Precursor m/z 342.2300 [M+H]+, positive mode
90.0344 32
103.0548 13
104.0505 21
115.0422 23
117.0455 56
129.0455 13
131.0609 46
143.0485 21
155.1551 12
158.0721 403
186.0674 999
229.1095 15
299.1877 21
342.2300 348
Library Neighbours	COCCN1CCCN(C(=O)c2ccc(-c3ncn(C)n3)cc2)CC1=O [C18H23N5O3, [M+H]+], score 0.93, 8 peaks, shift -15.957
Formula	C19H27N5O
Fragments	186.0674 C10H8N3O+; 158.0721 C9H8N3+; 90.0344 C6H4N+
Smiles	CC(C)CCN1CCN(C(=O)c2ccc(-c3ncn(C)n3)cc2)CC1
Instrument	Bruker timsTOF Pro 2
Collision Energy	20/40/60 eV combined
Ccs	196.4
